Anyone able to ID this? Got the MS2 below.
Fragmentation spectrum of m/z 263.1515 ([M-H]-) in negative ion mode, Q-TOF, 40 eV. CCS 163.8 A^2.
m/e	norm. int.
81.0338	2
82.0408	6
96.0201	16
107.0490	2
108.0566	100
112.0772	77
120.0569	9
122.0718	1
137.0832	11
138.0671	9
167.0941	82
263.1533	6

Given [M-H]-, one obtains M = 263.1515 + 1.0073 = 264.1588 Da.
8 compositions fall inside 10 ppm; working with C13H20N4O2 (+0.6 ppm; RDBE 6).
Here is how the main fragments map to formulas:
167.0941 C7H11N4O-, loss of C6H8O
138.0671 C6H8N3O-, loss of C7H11NO
137.0832 C6H9N4-, loss of C7H10O2
120.0569 C6H6N3-, loss of C7H13NO2
112.0772 C6H10NO-, loss of C7H9N3O
108.0566 C5H6N3-, loss of C8H13NO2
96.0201 C3H2N3O-, loss of C10H17NO
Pieces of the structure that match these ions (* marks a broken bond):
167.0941 *NCC1CCOC1c1ncn[nH]1
138.0671 *C1CCOC1c1ncn[nH]1
112.0772 *NC(=O)C1CCCC1
96.0201 *OC(*)c1ncn[nH]1
Annotation: O=C(NCC1CCOC1c1ncn[nH]1)C1CCCC1, C13H20N4O2
